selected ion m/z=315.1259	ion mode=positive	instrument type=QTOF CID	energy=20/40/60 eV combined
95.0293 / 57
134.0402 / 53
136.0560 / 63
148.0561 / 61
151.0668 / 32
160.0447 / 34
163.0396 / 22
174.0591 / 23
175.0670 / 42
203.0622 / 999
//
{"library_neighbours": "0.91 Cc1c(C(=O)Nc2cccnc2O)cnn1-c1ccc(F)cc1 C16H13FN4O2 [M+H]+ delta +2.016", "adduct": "[M+H]+", "neutral_mass": "314.1179", "candidate_formulas": "C16H15FN4O2 (+2.3 ppm), C8H22N6O3S2 (-2.7 ppm), C12H20F2O7 (+2.9 ppm), C10H17F3N4O4 (-5.0 ppm), C13H25ClFO3P (-8.8 ppm); 45 CHNOPSFCl formulas within 10 ppm", "formula": "C16H15FN4O2", "precursor_ion": "C16H16FN4O2+", "fragments": "203.0622 C11H8FN2O+; 175.0670 C10H8FN2+; 160.0447 C9H5FN2+; 95.0293 C6H4F+", "groups": "amide; benzene ring; pyrazole; aryl fluoride", "smiles": "Cc1cnc(CNC(=O)c2cnn(-c3ccc(F)cc3)c2C)o1"}
